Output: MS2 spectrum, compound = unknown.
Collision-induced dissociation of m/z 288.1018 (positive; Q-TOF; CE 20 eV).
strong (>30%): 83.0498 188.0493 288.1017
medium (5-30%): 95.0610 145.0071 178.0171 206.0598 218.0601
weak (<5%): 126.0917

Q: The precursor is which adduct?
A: [M+H]+
Q: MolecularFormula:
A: C11H17N3O4S
Q: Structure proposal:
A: Cn1nccc1S(=O)(=O)N1CCOCC12CCOC2
